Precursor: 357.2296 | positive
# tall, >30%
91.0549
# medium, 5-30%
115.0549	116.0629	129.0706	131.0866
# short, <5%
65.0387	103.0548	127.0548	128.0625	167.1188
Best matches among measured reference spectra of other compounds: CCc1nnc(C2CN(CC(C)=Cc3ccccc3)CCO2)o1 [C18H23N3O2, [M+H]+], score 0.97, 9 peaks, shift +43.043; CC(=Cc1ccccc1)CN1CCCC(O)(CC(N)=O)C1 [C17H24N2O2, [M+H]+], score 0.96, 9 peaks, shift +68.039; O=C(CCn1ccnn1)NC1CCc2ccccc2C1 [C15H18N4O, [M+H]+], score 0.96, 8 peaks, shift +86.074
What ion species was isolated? [M+H]+
Which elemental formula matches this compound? C20H28N4O2
Which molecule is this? 3-[2-(5-tert-butyl-1,2,4-oxadiazol-3-yl)propan-2-yl]-1-[cyclopropyl(phenyl)methyl]urea
Putative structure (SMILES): CC(C)(C)c1nc(C(C)(C)NC(=O)NC(c2ccccc2)C2CC2)no1
MS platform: Bruker timsTOF Pro 2
Which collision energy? 60 eV
Collision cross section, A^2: 189.1
